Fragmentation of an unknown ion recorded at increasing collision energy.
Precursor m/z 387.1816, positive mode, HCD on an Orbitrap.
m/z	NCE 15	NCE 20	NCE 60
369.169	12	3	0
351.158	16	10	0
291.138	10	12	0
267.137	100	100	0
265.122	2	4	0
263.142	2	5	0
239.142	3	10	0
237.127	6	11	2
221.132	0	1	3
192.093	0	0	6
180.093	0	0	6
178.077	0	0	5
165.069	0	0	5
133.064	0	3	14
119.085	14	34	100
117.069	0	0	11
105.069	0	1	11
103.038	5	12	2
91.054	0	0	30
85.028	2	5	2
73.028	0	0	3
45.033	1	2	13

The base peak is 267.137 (C18H19O2+) when the collision energy is low and 119.085 (C9H11+) when it is high.
Question: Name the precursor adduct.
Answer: [M+H]+
Question: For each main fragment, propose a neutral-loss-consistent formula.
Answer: 369.169 C22H25O5+; 351.158 C22H23O4+; 291.138 C20H19O2+; 267.137 C18H19O2+; 237.127 C17H17O+; 133.064 C9H9O+; 119.085 C9H11+; 117.069 C9H9+
Question: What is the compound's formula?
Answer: C22H26O6
Question: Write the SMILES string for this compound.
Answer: CCc1ccc(Cc2ccc3c(c2)C2(OC3)OC(CO)C(O)C(O)C2O)cc1
Question: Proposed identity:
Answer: Tofogliflozin
